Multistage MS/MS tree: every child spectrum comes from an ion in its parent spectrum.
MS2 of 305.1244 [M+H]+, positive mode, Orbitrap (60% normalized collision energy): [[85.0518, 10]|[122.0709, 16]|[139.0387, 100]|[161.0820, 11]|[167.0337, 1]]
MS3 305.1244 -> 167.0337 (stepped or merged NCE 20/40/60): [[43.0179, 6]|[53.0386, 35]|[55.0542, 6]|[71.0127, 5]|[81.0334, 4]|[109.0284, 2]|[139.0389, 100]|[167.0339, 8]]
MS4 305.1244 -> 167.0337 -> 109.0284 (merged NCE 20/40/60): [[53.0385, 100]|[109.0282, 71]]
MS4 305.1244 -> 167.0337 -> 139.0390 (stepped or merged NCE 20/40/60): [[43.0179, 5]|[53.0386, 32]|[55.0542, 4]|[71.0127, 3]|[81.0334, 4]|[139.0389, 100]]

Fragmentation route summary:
C14H17N4O4+ -(C6H10N4)-> C8H7O4+ -(C2H2O2)-> C6H5O2+
C14H17N4O4+ -(C6H10N4)-> C8H7O4+ -(CO)-> C7H7O3+
Question: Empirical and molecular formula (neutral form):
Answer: C14H16N4O4
Question: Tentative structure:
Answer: c1ccnc(NCCNC(=O)COc2coc(C)cc2=O)n1
